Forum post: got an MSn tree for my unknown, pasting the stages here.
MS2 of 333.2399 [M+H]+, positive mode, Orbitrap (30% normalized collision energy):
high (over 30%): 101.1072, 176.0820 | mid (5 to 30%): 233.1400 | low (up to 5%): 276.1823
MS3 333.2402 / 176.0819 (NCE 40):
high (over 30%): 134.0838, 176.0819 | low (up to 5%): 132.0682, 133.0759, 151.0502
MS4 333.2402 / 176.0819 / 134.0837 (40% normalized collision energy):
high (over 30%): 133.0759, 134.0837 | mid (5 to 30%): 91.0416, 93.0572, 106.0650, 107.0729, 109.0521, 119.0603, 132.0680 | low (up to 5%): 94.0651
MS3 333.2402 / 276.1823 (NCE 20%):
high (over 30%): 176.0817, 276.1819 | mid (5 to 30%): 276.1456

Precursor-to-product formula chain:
C17H29N6O+, minus C8H19N3 gives C9H10N3O+, minus CNO gives C8H10N2+
C17H29N6O+, minus C3H7N gives C14H22N5O+
{"formula": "C17H28N6O", "smiles": "CN1CCN(C(=O)NCc2ccnc(N3CCN(C)CC3)c2)CC1"}
